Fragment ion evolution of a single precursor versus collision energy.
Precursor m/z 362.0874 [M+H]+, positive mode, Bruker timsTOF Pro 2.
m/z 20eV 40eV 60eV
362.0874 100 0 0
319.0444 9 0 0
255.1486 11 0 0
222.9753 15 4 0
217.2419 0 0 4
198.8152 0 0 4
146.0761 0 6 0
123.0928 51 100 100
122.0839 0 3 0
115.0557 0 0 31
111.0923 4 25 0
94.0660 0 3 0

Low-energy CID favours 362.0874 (C17H21BrN3O+), whereas high-energy CID favours 123.0928 (C7H11N2+).
Label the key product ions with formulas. 222.9753 C10H8BrO+, 123.0928 C7H11N2+, 115.0557 C9H7+, 111.0923 C6H11N2+
What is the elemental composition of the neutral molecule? C17H20BrN3O
Structural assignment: Cc1nn(C)c(C)c1CNCC1=Cc2cc(Br)ccc2OC1
